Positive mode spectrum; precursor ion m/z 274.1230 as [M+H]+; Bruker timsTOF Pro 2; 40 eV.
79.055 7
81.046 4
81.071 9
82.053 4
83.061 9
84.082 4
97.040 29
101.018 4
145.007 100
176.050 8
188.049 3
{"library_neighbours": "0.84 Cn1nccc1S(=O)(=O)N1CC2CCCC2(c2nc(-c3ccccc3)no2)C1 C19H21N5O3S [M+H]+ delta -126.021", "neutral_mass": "273.1147", "formula": "C11H19N3O3S", "smiles": "CN(CC1CCCOC1)S(=O)(=O)c1ccnn1C"}
